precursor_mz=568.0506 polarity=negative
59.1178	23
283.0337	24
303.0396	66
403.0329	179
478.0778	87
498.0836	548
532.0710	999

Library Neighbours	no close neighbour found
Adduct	[M+Cl]-
Formula	C23H15F8N3OS
Fragments	532.0710 C23H14F8N3OS-, 303.0396 C10H9F6N2S-
Rdbe	14
Instrument	Orbitrap ID-X
Collision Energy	15% (normalized)
